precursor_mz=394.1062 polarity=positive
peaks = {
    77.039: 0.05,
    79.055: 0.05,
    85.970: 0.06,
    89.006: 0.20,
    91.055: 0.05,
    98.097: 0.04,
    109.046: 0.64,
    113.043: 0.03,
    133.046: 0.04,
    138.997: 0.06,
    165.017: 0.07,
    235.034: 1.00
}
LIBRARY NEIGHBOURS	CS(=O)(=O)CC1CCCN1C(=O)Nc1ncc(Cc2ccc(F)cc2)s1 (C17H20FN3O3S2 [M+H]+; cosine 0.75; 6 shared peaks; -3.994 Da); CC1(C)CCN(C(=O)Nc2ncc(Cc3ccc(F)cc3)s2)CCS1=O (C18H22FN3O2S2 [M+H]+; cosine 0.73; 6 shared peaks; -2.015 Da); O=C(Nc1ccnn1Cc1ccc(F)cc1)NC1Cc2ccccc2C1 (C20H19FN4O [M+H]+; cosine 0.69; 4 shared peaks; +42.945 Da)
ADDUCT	[M+H]+
FORMULA	C18H20FN3O2S2
FRAGMENTS	235.034 C11H8FN2OS+, 109.046 C7H6F+, 89.006 C3H5OS+
GROUPS	urea; benzene ring; thiazole; aryl fluoride
SMILES	C1CC2CCC(CN1C(=O)Nc1ncc(Cc3ccc(F)cc3)s1)S2=O
INSTRUMENT	Bruker timsTOF Pro 2
COLLISION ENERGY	60 eV
CCS	198.0
